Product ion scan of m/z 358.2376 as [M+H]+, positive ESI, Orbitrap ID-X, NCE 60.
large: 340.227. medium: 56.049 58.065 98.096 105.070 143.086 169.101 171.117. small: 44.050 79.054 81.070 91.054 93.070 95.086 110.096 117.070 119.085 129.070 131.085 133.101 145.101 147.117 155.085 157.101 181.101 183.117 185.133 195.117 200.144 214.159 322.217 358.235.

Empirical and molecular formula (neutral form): C22H31NO3
Translate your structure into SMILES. C=C1C2CC3(C1O)C1CC4C5(C)CCC(O)C4(C1N(CC)C5)C3CC2=O
Common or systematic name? Songorine
Source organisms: Aconitum karakolicum, Aconitum napellus and 16 more
